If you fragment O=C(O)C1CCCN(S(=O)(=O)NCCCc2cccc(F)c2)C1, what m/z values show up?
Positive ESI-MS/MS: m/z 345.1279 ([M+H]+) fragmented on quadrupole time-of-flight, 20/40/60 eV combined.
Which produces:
dominant (over 30%): [84.0814 [C5H10N+], 327.1180 [C15H20FN2O3S+]]
intermediate (5 to 30%): [109.0455 [C7H6F+], 112.0763 [C6H10NO+], 124.0561, 135.0610 [C9H8F+], 154.1031 [C9H13FN+], 164.0383 [C5H10NO3S+], 192.0332 [C6H10NO4S+], 299.1230 [C14H20FN2O2S+], 345.1283 [C15H22FN2O4S+]]
minor (up to 5%): [82.0659 [C5H8N+], 148.0435 [C5H10NO2S+], 191.0494]
Collision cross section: 166.8
